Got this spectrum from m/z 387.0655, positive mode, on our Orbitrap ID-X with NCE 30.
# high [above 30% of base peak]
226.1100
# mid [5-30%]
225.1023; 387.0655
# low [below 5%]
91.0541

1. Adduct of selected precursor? [M+H]+
2. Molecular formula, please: C20H16Cl2N2O2
3. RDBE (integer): 13
4. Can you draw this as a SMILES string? O=C(NCc1ccccn1)c1ccc(COc2cc(Cl)ccc2Cl)cc1
